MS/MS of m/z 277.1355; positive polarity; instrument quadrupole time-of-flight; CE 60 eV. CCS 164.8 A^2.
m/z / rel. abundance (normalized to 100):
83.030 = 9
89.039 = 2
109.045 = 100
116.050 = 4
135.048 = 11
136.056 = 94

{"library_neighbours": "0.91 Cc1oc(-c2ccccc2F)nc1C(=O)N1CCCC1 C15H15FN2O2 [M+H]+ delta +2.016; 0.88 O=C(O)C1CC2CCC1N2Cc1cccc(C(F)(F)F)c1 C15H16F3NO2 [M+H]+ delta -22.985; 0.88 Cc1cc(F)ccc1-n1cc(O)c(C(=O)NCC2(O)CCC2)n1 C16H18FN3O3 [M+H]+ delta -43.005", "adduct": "[M+H]+", "candidate_formulas": "C15H17FN2O2 (+3.0 ppm), C13H22FO3P (-3.0 ppm), C12H21ClF4 (+5.2 ppm), C18H16N2O (+7.1 ppm); 19 CHNOPSFCl formulas within 10 ppm", "formula": "C15H17FN2O2", "diagnostic_ions": "109.045 = fluorobenzyl", "smiles": "CC1(C)CC1NC(=O)CN1C(=O)Cc2cc(F)ccc21"}
